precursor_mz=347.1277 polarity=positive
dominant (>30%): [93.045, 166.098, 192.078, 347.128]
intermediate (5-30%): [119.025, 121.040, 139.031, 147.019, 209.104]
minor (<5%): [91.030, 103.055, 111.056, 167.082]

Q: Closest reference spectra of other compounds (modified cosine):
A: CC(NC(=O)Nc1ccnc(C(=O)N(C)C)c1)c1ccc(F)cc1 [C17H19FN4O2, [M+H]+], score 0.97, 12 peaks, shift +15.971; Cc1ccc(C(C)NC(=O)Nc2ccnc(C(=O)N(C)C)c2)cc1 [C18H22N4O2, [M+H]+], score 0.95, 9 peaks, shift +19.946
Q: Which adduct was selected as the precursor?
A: [M+H]+
Q: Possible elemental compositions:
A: C12H22ClF3N4S (-0.5 ppm), C17H19ClN4O2 (+2.2 ppm), C9H17F3N6O5 (-2.4 ppm); 87 CHNOPSFCl formulas within 10 ppm
Q: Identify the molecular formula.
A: C17H19ClN4O2
Q: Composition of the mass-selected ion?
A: C17H20ClN4O2+
Q: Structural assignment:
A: CC(NC(=O)Nc1ccnc(C(=O)N(C)C)c1)c1ccc(Cl)cc1
Q: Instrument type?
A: Bruker timsTOF Pro 2
Q: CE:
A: 20/40/60 eV combined
Q: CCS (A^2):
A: 184.9
